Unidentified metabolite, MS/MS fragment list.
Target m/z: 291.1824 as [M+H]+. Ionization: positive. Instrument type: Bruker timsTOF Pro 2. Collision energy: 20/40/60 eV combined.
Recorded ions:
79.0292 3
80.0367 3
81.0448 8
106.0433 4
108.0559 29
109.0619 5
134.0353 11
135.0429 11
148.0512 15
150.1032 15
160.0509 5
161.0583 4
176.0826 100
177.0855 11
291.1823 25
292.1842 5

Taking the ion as [M+H]+, the neutral mass is 291.1824 - 1.0073 = 290.1751 Da.
Formula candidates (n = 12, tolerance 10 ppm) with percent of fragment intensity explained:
C8H22N10S +0.6 ppm, 87%
C13H27N2O3P -2.8 ppm, 85%
C15H22N4O2 +2.9 ppm, 93%
C14H27ClN2O2 -3.4 ppm, 79%
C8H19FN10O +8.2 ppm, 79%
With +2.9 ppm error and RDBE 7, C15H22N4O2 fits the fragments better than the alternatives.
Key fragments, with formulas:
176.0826 C9H10N3O+, loss of C6H13NO
160.0509 C8H6N3O+, loss of C7H17NO
150.1032 C8H12N3+, loss of C7H11NO2
148.0512 C7H6N3O+, loss of C8H17NO
134.0353 C6H4N3O+, loss of C9H19NO
108.0559 C5H6N3+, loss of C10H17NO2
81.0448 C4H5N2+, loss of C11H18N2O2
Q: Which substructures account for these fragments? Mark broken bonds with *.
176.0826 *C(=O)Nc1cnc(CC2CC2)nc1
150.1032 *Nc1cnc(CC2CC2)nc1
134.0353 *Cc1ncc(NC(*)=O)cn1
108.0559 *Cc1ncc(N*)cn1
It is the C15H22N4O2 compound drawn as CCOC1CC(NC(=O)Nc2cnc(CC3CC3)nc2)C1.
